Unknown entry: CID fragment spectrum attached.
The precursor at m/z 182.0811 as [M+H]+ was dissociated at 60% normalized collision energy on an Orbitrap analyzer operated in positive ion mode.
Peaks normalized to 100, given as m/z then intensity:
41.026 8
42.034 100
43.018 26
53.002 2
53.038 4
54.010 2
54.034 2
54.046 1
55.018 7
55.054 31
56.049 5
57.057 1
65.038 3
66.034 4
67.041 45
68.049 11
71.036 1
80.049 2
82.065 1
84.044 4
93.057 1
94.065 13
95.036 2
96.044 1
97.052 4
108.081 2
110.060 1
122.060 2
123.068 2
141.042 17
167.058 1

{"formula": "C9H11NO3", "name": "2-(cyclopropylmethyl)-4-methyl-1,3-oxazole-5-carboxylic acid", "smiles": "Cc1nc(CC2CC2)oc1C(=O)O"}
